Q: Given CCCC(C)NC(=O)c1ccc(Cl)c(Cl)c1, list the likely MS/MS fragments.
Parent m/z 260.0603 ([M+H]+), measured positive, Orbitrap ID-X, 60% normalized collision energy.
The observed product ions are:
189.981;6 C7H6Cl2NO+
172.955;100 C7H3Cl2O+
162.970;13
146.975;7 C6H5Cl2+
139.005;6
129.009;6
128.001;3
44.013;83 CH2NO+
43.054;18 C3H7+
41.038;13 C3H5+
